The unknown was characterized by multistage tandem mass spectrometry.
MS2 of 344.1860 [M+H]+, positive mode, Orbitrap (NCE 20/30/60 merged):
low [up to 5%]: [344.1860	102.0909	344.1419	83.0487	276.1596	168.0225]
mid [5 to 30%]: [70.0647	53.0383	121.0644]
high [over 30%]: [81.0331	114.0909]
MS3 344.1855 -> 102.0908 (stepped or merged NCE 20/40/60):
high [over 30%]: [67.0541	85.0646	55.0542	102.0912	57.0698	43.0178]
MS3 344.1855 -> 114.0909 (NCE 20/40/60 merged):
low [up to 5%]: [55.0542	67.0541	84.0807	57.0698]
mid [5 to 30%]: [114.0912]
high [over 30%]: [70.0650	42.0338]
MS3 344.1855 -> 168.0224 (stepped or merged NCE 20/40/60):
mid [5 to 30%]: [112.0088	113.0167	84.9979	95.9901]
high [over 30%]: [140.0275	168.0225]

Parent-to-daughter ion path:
C20H26NO4+ -(C15H14O3)-> C5H12NO+
C20H26NO4+ -(C14H14O3)-> C6H12NO+
Proposed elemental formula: C20H25NO4
Output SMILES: COc1ccc(CCC(=O)N(Cc2ccco2)C2CCOCC2)cc1
